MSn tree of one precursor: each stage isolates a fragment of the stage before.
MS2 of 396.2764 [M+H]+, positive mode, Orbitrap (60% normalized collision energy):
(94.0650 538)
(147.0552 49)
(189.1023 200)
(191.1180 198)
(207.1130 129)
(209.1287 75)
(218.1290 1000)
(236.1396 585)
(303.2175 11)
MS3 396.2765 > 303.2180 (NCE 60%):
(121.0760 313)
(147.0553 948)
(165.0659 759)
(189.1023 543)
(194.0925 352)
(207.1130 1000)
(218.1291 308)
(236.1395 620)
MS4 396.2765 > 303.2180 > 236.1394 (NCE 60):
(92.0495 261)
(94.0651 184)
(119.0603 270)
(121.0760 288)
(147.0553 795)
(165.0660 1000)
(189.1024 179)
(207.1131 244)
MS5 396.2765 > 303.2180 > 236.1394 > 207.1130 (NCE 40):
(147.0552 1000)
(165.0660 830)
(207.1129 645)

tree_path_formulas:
C23H34N5O+ -(C6H7N)-> C17H27N4O+
Q: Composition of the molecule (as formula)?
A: C23H33N5O
Q: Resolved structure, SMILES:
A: CCCn1nc(C(=O)N2CCCCC2)c2c1CCC(NCCc1ccncc1)C2
